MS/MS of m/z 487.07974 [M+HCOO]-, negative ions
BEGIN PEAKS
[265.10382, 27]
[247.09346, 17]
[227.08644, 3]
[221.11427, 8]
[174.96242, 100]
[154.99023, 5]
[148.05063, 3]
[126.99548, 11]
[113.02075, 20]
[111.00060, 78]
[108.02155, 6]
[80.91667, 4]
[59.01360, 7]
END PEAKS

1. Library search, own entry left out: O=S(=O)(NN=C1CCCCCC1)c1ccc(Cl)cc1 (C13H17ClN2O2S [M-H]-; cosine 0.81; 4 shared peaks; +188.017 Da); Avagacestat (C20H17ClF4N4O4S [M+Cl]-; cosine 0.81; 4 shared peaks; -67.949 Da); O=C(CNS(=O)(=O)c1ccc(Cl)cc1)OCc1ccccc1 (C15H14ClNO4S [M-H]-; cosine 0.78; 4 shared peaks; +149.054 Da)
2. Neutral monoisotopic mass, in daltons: 442.0817
3. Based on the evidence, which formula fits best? C21H21ClF2O4S
4. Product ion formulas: 247.09346 C15H13F2O-; 221.11427 C14H15F2-; 174.96242 C6H4ClO2S-; 113.02075 C6H3F2-; 111.00060 C6H4Cl-; 59.01360 C2H3O2-
5. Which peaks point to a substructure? 59.01360 = acetate or sugar cross-ring ion
6. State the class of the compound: Lipids and lipid-like molecules > Fatty Acyls > Fatty acids and conjugates
7. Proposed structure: c1c(F)ccc(F)c1C1(S(=O)(=O)c2ccc(Cl)cc2)CCC(CCC(=O)O)CC1
8. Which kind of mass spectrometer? Orbitrap ID-X
9. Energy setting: NCE 60
